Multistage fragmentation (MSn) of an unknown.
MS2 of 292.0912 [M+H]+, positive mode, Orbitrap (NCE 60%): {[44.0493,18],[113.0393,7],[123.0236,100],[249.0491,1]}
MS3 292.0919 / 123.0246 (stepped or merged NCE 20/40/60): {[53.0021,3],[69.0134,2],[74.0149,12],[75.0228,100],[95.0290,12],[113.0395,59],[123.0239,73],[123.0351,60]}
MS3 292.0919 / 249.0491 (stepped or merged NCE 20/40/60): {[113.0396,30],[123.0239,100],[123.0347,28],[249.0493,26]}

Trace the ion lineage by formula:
C14H15FN3OS+, minus C7H11N3S gives C7H4FO+
C14H15FN3OS+, minus C2H5N gives C12H10FN2OS+
FORMULA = C14H14FN3OS
SMILES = CN1CCc2nc(NC(=O)c3cccc(F)c3)sc2C1
NAME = 3-FLUORO-N-{5-METHYL-4H,5H,6H,7H-[1,3]THIAZOLO[5,4-C]PYRIDIN-2-YL}BENZAMIDE
